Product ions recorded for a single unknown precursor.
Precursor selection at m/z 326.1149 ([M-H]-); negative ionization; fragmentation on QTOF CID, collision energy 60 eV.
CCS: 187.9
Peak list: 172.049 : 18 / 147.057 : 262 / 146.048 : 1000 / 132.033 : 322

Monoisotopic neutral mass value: 327.1219
Assign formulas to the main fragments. 147.057 C8H7N2O-; 146.048 C8H6N2O-; 132.033 C7H4N2O-
Fragment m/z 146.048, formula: C8H6N2O-
Molecular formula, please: C17H17N3O4
Equivalents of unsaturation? 11
Groups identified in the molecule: amide; phenol; methoxy; benzene ring; imidazole
Proposed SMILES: COc1ccc(CNC(=O)c2ccc3c(c2)[nH]c(=O)n3C)cc1O
Which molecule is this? N-[(3-hydroxy-4-methoxyphenyl)methyl]-1-methyl-2-oxo-2,3-dihydro-1H-1,3-benzodiazole-5-carboxamide
